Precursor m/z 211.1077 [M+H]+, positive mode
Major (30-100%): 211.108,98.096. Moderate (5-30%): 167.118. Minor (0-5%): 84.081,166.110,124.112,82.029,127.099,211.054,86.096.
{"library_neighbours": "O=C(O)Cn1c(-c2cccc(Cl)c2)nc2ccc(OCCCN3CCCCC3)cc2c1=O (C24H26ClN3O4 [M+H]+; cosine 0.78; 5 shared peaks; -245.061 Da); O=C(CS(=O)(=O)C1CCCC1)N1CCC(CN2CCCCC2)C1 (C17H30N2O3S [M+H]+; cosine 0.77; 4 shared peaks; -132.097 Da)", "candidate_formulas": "C10H14N2O3 (-0.1 ppm), C8H16F2N2S (+0.9 ppm), C5H15ClN6O (+4.0 ppm)", "formula": "C10H14N2O3", "groups": "carboxylic acid, tertiary amine, piperidine", "smiles": "O=C(O)c1cc(CN2CCCCC2)on1", "instrument": "Orbitrap ID-X", "collision_energy": "NCE 20%"}
